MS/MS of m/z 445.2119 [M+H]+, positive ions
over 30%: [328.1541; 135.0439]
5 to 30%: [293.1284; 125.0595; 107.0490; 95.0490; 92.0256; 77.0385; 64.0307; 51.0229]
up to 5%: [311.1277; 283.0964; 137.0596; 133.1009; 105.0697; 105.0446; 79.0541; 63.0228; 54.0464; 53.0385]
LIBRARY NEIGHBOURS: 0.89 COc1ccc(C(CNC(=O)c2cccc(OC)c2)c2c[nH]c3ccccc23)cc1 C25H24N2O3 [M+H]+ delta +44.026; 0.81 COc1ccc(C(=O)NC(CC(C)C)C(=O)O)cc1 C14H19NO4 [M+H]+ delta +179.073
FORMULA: C27H28N2O4
SMILES: CCOc1ccc(C(CNC(=O)c2cccc(OC)c2)c2c[nH]c3ccccc23)cc1OC
INSTRUMENT: Orbitrap ID-X, MSn scans merged into one pseudo-MS2
COLLISION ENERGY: merged NCE 15/20/40/60
